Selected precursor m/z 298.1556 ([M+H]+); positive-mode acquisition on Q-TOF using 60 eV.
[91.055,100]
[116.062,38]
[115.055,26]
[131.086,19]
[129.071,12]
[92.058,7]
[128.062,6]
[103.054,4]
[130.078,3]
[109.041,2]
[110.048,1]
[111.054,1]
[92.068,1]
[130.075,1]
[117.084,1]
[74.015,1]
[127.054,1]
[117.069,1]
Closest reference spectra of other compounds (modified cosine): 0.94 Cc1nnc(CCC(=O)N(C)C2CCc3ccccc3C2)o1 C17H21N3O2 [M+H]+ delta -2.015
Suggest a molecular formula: C17H19N3O2
Give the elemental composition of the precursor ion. C17H20N3O2+
Which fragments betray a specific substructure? 91.055 = benzyl/tropylium
What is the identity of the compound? N-[(2,3-dihydro-1H-inden-1-yl)methyl]-2-methoxy-N-methylpyrimidine-4-carboxamide
Compound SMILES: c1cccc2c1C(CN(C)C(=O)c1ccnc(OC)n1)CC2
